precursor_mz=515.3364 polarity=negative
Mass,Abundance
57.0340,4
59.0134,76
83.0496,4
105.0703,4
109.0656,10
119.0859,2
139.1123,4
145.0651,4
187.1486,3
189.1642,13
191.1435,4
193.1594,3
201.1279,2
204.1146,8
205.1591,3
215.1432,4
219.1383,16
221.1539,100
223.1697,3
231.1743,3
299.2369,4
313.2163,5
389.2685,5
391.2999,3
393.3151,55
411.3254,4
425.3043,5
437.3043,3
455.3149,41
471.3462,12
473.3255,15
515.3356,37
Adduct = [M-H]-
Candidate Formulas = C21H46F2N6O6 (-2.0 ppm), C31H48O6 (-2.7 ppm), C23H49FN2O9 (+2.8 ppm), C29H48ClF3N2 (-4.1 ppm); 53 CHNOPSFCl formulas within 5 ppm
Formula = C31H48O6
Class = Lipids and lipid-like molecules > Steroids and steroid derivatives > Steroid esters
Np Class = Terpenoids; Triterpenoids
Groups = carboxylic acid; ester; alcohol; steroid-type tetracycle; prenyl
Name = fusidic acid
Smiles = C12(C)CCC3C(C)C(O)CCC3(C)C1C(O)CC1C(=C(CCC=C(C)C)C(=O)O)C(OC(C)=O)CC12C
Reported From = Escherichia coli
Instrument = Orbitrap ID-X
Collision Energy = stepped or merged NCE 20/30/60
